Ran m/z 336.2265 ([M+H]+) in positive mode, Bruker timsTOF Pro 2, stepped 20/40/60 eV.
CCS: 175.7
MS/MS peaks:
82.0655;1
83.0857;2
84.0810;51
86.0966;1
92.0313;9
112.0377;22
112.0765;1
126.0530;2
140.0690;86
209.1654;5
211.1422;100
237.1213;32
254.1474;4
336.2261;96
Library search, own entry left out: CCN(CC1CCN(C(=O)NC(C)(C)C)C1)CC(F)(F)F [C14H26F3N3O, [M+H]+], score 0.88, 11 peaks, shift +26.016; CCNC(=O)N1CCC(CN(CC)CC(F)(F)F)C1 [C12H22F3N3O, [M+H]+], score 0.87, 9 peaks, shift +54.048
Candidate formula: C16H28F3N3O
MS2 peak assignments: 254.1474 C10H19F3N3O+, 237.1213 C10H16F3N2O+, 211.1422 C9H18F3N2+, 209.1654 C12H21N2O+, 140.0690 C5H9F3N+, 112.0377 C3H5F3N+, 92.0313 C3H4F2N+, 84.0810 C5H10N+
In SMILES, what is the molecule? CCN(CC1CCN(C(=O)NC2CCCCC2)C1)CC(F)(F)F
